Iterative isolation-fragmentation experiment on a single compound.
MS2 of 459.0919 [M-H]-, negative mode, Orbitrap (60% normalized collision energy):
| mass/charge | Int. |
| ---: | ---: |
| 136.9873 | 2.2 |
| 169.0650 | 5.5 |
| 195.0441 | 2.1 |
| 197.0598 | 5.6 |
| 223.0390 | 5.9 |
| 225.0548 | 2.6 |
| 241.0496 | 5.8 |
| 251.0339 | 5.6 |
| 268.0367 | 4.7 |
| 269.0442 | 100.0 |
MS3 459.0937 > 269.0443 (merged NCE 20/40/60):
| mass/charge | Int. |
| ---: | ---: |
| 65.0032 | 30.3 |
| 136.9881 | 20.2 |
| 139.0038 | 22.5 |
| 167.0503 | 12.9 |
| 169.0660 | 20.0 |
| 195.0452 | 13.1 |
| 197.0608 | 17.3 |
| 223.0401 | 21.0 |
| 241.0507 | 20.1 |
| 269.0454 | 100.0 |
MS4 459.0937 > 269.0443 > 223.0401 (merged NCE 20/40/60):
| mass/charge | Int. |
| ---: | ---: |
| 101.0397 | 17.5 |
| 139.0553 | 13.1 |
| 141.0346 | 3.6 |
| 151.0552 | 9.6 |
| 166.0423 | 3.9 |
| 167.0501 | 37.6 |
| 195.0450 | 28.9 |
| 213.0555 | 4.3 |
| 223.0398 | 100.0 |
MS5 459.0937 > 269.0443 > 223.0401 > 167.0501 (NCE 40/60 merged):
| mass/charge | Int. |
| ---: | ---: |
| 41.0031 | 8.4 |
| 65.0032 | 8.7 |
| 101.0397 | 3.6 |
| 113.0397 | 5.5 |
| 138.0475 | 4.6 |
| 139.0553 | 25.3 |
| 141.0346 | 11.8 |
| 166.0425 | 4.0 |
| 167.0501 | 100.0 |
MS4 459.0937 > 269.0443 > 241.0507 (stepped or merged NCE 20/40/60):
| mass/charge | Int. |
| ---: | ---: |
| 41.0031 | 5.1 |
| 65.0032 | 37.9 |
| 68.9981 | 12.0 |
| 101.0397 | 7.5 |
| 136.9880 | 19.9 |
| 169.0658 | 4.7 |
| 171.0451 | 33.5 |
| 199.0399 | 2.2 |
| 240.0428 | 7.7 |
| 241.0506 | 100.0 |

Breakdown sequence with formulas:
C22H19O11- -(C7H10O6)-> C15H9O5- -(CH2O2)-> C14H7O3- -(C2O2)-> C12H7O-
C22H19O11- -(C7H10O6)-> C15H9O5- -(CO)-> C14H9O4-
{"formula": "C22H20O11", "smiles": "COC(=O)C1OC(Oc2cc3oc(-c4ccccc4)cc(=O)c3c(O)c2O)C(O)C(O)C1O", "name": "Baicalin methyl ester"}
